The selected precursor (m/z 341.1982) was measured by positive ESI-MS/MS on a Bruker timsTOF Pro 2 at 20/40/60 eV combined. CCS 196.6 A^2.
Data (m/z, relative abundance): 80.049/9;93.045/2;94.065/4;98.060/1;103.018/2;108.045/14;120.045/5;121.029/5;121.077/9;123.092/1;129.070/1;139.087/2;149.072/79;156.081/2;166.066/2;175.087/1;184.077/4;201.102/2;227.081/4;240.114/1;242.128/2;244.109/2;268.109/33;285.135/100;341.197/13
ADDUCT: [M+H]+
NEUTRAL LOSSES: C4H8 (butene) to 285.135
FORMULA: C19H24N4O2
GROUPS: amide, benzene ring, pyrimidine
SMILES: CCc1nc(C)ncc1C(=O)Nc1ccc(C(=O)NC(C)(C)C)cc1
